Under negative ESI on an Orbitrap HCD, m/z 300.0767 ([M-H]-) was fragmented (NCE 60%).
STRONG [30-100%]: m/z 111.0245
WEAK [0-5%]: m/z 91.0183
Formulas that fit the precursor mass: C13H11F4N3O (+0.5 ppm), C8H17F2N5OS2 (-0.9 ppm), C10H18ClF2N3OS (+4.2 ppm), C11H16F4NO2P (-5.0 ppm); 25 CHNOPSFCl formulas within 5 ppm. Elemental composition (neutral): C13H11F4N3O. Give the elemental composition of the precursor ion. C13H10F4N3O-. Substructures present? benzene ring, pyrimidine, trifluoromethyl, aryl fluoride. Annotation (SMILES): Fc1ccc(OCCNc2cc(C(F)(F)F)ncn2)cc1.
